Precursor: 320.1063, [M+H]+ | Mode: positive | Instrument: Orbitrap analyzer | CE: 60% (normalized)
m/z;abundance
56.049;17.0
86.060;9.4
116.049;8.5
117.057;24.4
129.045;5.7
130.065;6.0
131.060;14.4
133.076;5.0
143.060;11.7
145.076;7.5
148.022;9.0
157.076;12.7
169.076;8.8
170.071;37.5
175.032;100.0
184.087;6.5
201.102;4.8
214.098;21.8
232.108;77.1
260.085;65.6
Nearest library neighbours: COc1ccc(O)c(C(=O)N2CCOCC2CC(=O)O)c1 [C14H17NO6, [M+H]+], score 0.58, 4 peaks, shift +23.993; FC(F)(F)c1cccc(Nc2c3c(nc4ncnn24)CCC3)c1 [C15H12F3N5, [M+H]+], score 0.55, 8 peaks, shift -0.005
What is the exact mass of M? 319.0991
Which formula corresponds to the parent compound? C15H17N3O3S
Neutral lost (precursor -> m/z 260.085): C2H4O2
Which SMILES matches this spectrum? COC(=O)CSc1nc(N2CCOCC2)c2ccccc2n1
